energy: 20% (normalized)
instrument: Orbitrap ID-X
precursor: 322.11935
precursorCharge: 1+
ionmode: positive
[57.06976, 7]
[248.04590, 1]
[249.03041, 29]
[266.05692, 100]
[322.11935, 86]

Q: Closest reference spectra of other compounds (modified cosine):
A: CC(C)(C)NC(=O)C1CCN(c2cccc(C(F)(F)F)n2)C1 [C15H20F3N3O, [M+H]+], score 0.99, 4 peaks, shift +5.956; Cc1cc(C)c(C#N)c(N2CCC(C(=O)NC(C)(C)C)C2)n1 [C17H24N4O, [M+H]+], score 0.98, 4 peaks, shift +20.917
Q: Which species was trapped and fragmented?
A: [M+H]+
Q: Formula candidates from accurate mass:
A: C13H18F3N3OS (-0.6 ppm), C9H17FN7O3P (+1.9 ppm), C15H19ClF3NO (+4.2 ppm), C14H19F3NO2P (+4.7 ppm), C12H17F2N3O5 (-4.8 ppm); 25 CHNOPSFCl formulas within 5 ppm
Q: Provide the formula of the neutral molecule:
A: C13H18F3N3OS
Q: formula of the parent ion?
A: C13H19F3N3OS+
Q: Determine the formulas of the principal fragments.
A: 266.05692 C9H11F3N3OS+, 249.03041 C9H8F3N2OS+, 57.06976 C4H9+
Q: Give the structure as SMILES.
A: CC(C)(C)NC(=O)C1CCN(c2nc(C(F)(F)F)cs2)C1
